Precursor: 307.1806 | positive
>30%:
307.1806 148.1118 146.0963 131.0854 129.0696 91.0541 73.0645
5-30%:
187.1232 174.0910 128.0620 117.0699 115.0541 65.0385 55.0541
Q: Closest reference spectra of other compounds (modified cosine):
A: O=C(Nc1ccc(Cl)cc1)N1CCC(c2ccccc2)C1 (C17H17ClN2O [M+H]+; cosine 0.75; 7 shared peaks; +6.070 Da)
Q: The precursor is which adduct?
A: [M+H-H2O]+
Q: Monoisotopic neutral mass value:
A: 324.1838
Q: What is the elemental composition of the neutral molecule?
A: C20H24N2O2
Q: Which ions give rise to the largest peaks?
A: 148.1118 C10H14N+, 146.0963 C10H12N+, 131.0854 C10H11+
Q: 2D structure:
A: CC(O)c1ccc(CNC(=O)N2CCC(c3ccccc3)C2)cc1
Q: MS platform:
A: Orbitrap ID-X, MSn scans merged into one pseudo-MS2
Q: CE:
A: merged NCE 20/30/40/60
